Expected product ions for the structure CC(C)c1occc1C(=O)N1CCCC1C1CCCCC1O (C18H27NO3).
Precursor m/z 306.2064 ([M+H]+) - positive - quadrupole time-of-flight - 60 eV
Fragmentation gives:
- S (over 30%): 137.061 / 94.043 / 81.071 / 79.056
- M (5 to 30%): 122.037 / 119.050 / 109.066 / 109.029 / 91.056 / 81.035 / 77.040
- W (up to 5%): 93.071
